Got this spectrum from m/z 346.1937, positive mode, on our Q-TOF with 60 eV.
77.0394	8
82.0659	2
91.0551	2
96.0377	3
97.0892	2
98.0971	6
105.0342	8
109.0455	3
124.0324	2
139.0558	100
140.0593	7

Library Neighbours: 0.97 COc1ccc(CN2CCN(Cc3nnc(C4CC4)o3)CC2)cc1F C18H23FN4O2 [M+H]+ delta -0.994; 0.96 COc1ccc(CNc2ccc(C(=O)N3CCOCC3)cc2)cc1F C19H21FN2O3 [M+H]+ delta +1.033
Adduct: [M+H]+
Candidate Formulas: C17H29FNO3P (-1.4 ppm), C19H24FN3O2 (+3.4 ppm), C16H28FN3O2S (-6.4 ppm), C12H21F2N9O (+7.9 ppm), C12H29F2N5S2 (+9.2 ppm); 38 CHNOPSFCl formulas within 10 ppm
Formula: C19H24FN3O2
Diagnostic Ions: 109.0455 = fluorobenzyl
Groups: amide; methoxy; benzene ring; piperidine; pyrazole; aryl fluoride
Smiles: COc1ccc(CCC(=O)N2CCCCC2Cn2cccn2)cc1F
